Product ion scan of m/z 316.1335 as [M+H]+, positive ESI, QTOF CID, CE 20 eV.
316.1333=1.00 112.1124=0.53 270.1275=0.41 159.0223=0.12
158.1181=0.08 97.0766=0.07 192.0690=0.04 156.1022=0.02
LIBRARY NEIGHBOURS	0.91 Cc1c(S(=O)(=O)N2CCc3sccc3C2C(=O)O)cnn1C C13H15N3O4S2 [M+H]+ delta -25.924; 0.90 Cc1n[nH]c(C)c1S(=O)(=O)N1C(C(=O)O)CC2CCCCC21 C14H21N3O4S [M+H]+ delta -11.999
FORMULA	C13H21N3O4S
FRAGMENTS	270.1275 C12H20N3O2S+, 192.0690 C7H14NO3S+, 159.0223 C5H7N2O2S+, 158.1181 C8H16NO2+, 112.1124 C7H14N+, 97.0766 C5H9N2+
SMILES	C1CCCCN(S(=O)(=O)c2c(C)n[nH]c2C)C(C(=O)O)C1
